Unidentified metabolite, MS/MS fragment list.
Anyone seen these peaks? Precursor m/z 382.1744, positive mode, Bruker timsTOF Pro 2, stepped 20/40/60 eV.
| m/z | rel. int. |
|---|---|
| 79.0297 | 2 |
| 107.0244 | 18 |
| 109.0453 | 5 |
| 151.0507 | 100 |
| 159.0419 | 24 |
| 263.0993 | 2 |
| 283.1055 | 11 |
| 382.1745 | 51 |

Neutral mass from [M+H]+: 382.1744 - 1.0073 = 381.1671 Da.
Of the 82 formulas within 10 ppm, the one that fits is C19H22F3N3O2 (+1.9 ppm, RDBE 9).
What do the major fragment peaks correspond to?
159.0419 C8H6F3+, loss of C11H17N3O2
151.0507 C7H7N2O2+, loss of C12H16F3N
109.0453 C7H6F+, loss of C12H17F2N3O2
107.0244 C5H3N2O+, loss of C14H20F3NO
Cleavage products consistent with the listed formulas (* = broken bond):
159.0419 *Cc1cccc(C(F)(F)F)c1
151.0507 *C(=O)c1cn2c(n1)COCC2
Matched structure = N-(2-methylpropyl)-N-{[3-(trifluoromethyl)phenyl]methyl}-5H,6H,8H-imidazo[2,1-c][1,4]oxazine-2-carboxamide, C19H22F3N3O2, CC(C)CN(Cc1cccc(C(F)(F)F)c1)C(=O)c1cn2c(n1)COCC2
